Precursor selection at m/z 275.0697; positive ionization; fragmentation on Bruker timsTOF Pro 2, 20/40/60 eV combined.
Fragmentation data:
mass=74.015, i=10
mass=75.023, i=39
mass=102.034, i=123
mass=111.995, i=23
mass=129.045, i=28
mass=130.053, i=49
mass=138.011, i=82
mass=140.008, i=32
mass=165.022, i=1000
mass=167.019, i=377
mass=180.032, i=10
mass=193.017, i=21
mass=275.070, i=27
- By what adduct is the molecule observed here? [M+H-CH3OH]+
- Assigned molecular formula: C14H15ClN4O2
- Structure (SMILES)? COC(C)(C)c1noc(Cc2c[nH]c3nccc(Cl)c23)n1
- What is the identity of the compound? 5-({4-chloro-1H-pyrrolo[2,3-b]pyridin-3-yl}methyl)-3-(2-methoxypropan-2-yl)-1,2,4-oxadiazole
